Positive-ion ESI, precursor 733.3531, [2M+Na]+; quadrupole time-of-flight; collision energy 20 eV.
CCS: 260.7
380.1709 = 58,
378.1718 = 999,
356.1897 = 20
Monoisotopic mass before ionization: 355.1817. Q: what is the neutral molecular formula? C18H29NO4S. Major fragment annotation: 378.1718 C18H29NNaO4S+.
